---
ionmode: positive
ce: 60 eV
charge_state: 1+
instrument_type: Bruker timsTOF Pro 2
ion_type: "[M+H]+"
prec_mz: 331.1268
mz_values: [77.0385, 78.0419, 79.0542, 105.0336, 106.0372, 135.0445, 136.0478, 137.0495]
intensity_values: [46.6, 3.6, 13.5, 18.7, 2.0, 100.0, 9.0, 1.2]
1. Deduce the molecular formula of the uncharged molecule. C15H17F3N2O3
2. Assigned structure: CN(Cc1ccc2c(c1)OCO2)C(=O)C1CNCC1C(F)(F)F
3. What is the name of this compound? (3S,4S)-N-[(1,3-dioxaindan-5-yl)methyl]-N-methyl-4-(trifluoromethyl)pyrrolidine-3-carboxamide
